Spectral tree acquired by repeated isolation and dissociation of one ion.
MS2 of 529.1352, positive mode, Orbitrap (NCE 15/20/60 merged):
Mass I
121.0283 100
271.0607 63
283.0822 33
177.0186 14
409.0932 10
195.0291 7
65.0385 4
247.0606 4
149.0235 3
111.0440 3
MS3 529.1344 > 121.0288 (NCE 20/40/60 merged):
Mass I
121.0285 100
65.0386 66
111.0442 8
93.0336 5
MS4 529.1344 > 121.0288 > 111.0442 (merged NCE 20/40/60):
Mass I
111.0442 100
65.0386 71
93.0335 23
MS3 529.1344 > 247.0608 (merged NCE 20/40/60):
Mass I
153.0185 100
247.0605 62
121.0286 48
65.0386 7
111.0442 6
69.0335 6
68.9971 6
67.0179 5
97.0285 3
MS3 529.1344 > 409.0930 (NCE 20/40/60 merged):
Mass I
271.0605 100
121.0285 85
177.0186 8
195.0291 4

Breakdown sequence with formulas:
C26H25O12+ -(C19H20O10)-> C7H5O2+
C26H25O12+ -(C13H14O7)-> C13H11O5+
C26H25O12+ -(C4H8O4)-> C22H17O8+
ADDUCT	[M+H]+
FORMULA	C26H24O12
SMILES	O=C(OC1C(c2c(O)cc(O)c(C(=O)c3ccc(O)cc3)c2O)OC(CO)C(O)C1O)c1ccc(O)cc1
